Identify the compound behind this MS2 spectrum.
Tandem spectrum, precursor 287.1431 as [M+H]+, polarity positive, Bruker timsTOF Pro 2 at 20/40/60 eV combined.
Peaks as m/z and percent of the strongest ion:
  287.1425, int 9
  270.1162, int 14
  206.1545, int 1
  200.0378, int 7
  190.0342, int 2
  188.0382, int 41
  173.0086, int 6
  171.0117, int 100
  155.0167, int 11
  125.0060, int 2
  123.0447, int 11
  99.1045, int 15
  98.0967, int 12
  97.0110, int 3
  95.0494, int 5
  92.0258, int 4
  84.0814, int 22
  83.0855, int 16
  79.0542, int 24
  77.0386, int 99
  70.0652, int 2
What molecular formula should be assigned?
C13H22N2O3S
Suggested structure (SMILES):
CCC(N)(CC)CNS(=O)(=O)c1ccccc1OC
